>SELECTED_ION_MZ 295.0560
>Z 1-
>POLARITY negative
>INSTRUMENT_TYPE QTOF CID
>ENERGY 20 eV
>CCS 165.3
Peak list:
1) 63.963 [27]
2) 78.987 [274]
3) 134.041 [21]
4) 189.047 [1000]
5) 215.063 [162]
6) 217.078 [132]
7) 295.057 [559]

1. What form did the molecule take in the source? [M-H]-
2. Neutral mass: 296.0631
3. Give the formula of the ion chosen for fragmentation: C13H12FN2O3S-
4. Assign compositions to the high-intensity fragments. 217.078 C12H10FN2O-; 215.063 C12H8FN2O-; 189.047 C10H6FN2O-; 78.987 CH3O2S-
5. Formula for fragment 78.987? CH3O2S-
6. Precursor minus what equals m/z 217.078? CH2O2S
7. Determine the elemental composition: C13H13FN2O3S
8. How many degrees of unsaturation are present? 8
9. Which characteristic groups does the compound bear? amide, benzene ring, indole, aryl fluoride
10. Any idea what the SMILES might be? CS(=O)(=O)C1CN(C(=O)c2cc3c(F)cccc3[nH]2)C1
